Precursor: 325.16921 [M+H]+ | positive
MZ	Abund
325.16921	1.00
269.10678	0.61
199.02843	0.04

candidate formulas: C15H24N4O2S (-0.2 ppm), C14H26ClFN2O3 (+1.0 ppm), C16H30Cl2O2 (-1.1 ppm), C13H26FN2O4P (+1.6 ppm); 14 CHNOPSFCl formulas within 5 ppm
formula: C15H24N4O2S
precursor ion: C15H25N4O2S+
fragments: 269.10678 C11H17N4O2S+, 199.02843 C6H7N4O2S+
rdbe: 6
smiles: CCCCCn1c(SC(C)CC)nc2c1c(=O)[nH]c(=O)n2C
instrument: Orbitrap ID-X
collision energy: NCE 20
